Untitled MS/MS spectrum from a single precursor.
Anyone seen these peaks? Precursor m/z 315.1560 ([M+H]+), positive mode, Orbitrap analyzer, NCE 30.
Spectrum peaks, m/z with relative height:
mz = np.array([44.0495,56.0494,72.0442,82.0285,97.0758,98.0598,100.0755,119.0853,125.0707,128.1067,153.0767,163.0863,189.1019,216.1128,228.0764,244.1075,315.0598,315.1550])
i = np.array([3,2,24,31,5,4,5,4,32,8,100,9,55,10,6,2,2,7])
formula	C15H18N6O2
smiles	Cc1nn(CCNC(=O)c2cn(C)nn2)c(C)c1-c1ccco1
